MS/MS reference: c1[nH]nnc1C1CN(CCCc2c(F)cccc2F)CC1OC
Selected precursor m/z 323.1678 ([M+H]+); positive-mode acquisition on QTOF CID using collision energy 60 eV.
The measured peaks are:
strong (>30%): 127.036 [C7H5F2+]
medium (5-30%): 80.051 101.020
weak (<5%): 107.030 108.069 [C6H8N2+] 82.066 [C5H8N+] 107.061
Ion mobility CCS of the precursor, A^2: 170.4
